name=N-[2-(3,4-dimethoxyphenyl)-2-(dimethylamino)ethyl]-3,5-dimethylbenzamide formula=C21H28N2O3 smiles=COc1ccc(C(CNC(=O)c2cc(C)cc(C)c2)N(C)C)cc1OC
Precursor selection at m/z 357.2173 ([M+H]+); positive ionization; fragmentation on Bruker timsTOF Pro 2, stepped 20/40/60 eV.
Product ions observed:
over 30%: 105.0704 [C8H9+], 133.0654 [C9H9O+], 312.1604 [C19H22NO3+]
5 to 30%: 77.0389 [C6H5+], 79.0547 [C6H7+], 103.0546 [C8H7+]
Collision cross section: 196.8
